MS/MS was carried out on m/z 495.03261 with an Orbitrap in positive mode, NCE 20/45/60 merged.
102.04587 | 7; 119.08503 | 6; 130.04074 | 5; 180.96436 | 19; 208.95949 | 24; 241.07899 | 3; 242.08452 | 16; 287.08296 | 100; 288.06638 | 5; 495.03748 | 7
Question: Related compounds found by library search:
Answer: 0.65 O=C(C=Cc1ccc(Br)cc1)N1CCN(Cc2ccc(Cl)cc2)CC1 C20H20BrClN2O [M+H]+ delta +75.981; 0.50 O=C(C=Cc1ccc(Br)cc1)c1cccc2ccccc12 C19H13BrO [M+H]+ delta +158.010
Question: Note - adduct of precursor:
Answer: [M+H]+
Question: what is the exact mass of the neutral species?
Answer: 494.0277
Question: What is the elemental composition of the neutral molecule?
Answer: C24H16BrFN2O4
Question: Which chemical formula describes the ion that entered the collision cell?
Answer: C24H17BrFN2O4+
Question: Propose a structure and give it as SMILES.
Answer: O=C(O)Cc1ccc2oc(-c3ccc(NC(=O)C=Cc4ccc(Br)cc4)c(F)c3)nc2c1
